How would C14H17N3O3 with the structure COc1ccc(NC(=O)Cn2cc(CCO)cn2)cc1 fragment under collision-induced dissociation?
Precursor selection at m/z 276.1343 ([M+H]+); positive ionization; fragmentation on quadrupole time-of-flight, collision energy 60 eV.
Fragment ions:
136.076:87 [C8H10NO+]
125.072:313 [C6H9N2O+]
121.053:168 [C7H7NO+]
120.045:120 [C7H6NO+]
108.057:86 [C5H6N3+]
107.061:315 [C6H7N2+]
105.045:176 [C6H5N2+]
104.050:161 [C7H6N+]
95.060:343 [C5H7N2+]
95.049:63 [C6H7O+]
94.053:976 [C5H6N2+]
93.058:291 [C6H7N+]
93.045:999 [C5H5N2+]
92.037:255 [C5H4N2+]
80.050:783 [C5H6N+]
78.034:205 [C5H4N+]
77.039:417 [C6H5+]
68.050:103
67.042:182
66.046:66 [C5H6+]
